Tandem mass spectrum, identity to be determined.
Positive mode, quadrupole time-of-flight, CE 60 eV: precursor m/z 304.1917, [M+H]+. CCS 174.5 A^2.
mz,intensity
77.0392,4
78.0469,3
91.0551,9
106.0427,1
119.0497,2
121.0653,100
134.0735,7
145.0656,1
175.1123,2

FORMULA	C18H25NO3
SMILES	C1(C(=O)NCC2CCCO2)(c2ccc(OC)cc2)CCCC1
NAME	1-(4-methoxyphenyl)-N-[(oxolan-2-yl)methyl]cyclopentane-1-carboxamide
